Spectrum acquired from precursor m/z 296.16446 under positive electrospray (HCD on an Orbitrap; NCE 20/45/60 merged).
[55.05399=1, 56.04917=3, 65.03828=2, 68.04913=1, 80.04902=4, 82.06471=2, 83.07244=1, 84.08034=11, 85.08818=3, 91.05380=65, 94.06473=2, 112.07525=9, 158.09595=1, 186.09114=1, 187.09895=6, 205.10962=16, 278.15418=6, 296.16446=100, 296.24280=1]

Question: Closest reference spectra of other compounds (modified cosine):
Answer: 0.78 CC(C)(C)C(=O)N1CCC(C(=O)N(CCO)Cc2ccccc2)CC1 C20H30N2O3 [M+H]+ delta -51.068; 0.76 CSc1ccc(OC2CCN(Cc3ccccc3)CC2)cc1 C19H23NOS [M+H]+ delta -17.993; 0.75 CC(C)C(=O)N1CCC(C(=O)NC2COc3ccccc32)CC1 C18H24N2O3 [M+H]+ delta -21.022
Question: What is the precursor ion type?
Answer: [M+H]+
Question: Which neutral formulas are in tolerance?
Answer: C19H21NO2 (-0.2 ppm), C12H21N7S (-2.5 ppm), C14H22ClN5 (+2.7 ppm), C14H24F3NS (-3.3 ppm); 11 CHNOPSFCl formulas within 5 ppm
Question: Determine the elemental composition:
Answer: C19H21NO2
Question: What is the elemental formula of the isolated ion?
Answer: C19H22NO2+
Question: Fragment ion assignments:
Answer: 205.10962 C12H15NO2+, 91.05380 C7H7+, 84.08034 C5H10N+
Question: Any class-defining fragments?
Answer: 91.05380 = benzyl/tropylium; 84.08034 = tetrahydropyridinium (piperidine type)
Question: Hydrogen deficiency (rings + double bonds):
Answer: 10
Question: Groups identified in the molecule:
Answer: ketone; secondary amine; benzene ring; piperidine
Question: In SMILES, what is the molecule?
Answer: O=C(c1ccc(OCc2ccccc2)cc1)C1CCNCC1
